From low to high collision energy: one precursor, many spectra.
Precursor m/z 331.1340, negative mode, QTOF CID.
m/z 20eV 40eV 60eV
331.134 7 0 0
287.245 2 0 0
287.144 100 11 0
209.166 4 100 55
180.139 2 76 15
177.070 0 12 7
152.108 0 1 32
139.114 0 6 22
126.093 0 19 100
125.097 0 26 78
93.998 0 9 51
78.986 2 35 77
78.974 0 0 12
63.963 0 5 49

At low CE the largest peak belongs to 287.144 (C13H23N2O3S-); by high CE, 126.093 (C7H12NO-) is largest.
1. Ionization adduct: [M-H]-
2. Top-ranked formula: C14H24N2O5S
3. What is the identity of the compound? 1-[(1-methanesulfonylpiperidin-4-yl)carbamoyl]cyclohexane-1-carboxylic acid
4. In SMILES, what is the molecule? N(C(=O)C1(C(=O)O)CCCCC1)C1CCN(S(C)(=O)=O)CC1
